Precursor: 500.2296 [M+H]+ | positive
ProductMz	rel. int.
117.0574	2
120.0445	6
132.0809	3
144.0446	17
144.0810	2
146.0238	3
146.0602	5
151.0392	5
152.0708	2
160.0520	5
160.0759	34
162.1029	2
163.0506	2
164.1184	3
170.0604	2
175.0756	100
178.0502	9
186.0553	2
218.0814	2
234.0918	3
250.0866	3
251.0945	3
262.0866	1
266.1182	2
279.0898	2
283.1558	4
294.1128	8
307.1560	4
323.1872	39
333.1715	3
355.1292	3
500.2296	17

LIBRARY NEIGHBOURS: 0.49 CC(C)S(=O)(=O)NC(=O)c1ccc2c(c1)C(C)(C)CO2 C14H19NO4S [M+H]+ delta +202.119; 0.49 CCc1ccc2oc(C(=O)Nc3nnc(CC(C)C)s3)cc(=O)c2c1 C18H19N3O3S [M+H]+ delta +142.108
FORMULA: C28H29N5O4
FRAGMENTS: 323.1872 C19H23N4O+; 178.0502 C9H8NO3+; 175.0756 C11H11O2+; 160.0759 C10H10NO+; 144.0446 C9H6NO+
SMILES: COc1cccc2c1OC1(C)CC2NC(=O)N1c1cccc(C(=O)N2CCN(c3ccccn3)CC2)c1
INSTRUMENT: Orbitrap ID-X
COLLISION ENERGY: merged NCE 20/30/60
